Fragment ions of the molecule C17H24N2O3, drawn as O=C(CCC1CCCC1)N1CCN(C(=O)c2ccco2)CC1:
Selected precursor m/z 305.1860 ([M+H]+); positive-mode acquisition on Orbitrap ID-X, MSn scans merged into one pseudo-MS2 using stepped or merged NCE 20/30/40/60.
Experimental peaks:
55.054 7
67.018 2
79.054 17
81.069 3
95.013 100
107.085 8
138.055 43
164.071 5
181.097 89
305.188 5
